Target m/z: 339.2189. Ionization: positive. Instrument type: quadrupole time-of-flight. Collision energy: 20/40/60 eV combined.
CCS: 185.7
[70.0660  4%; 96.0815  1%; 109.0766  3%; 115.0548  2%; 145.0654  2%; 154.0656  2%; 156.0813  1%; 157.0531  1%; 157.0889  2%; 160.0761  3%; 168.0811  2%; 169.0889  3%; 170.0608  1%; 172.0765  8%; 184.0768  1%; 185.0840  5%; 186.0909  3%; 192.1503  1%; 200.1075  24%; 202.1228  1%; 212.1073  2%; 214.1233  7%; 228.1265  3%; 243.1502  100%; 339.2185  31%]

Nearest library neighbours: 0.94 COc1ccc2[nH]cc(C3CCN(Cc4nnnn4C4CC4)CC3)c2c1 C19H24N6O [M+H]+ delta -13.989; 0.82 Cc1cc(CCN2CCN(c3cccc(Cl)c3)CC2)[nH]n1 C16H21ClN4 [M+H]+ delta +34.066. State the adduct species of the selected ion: [M+H]+. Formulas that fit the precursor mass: C12H28ClFN8 (+2.0 ppm), C20H26N4O (+2.8 ppm), C15H26F4N4 (+6.7 ppm); 24 CHNOPSFCl formulas within 10 ppm. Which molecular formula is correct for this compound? C20H26N4O. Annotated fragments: 243.1502 C15H19N2O+; 214.1233 C14H16NO+; 200.1075 C13H14NO+; 172.0765 C11H10NO+; 169.0889 C12H11N+; 160.0761 C10H10NO+; 109.0766 C6H9N2+; 70.0660 C4H8N+. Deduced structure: COc1ccc2[nH]cc(C3CCN(CCc4ccnn4C)CC3)c2c1. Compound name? 5-methoxy-3-{1-[2-(1-methyl-1H-pyrazol-5-yl)ethyl]piperidin-4-yl}-1H-indole.
